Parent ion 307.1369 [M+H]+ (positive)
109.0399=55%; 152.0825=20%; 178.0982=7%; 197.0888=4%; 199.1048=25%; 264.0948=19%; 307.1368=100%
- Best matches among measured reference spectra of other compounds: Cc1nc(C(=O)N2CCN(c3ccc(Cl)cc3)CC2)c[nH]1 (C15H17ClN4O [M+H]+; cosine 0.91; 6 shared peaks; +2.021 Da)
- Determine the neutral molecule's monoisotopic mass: 306.1292
- What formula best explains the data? C15H16F2N4O
- Fragment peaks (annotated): 264.0948 C13H12F2N3O+; 199.1048 C10H13F2N2+; 197.0888 C10H11F2N2+; 178.0982 C9H12N3O+; 152.0825 C7H10N3O+; 109.0399 C5H5N2O+
- How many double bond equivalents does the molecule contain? 9
- Suggested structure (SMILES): Cc1cc(C(=O)N2CCN(c3cc(F)ccc3F)CC2)[nH]n1
- MS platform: Bruker timsTOF Pro 2
- Which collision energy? 20 eV
- Collision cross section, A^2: 170.3
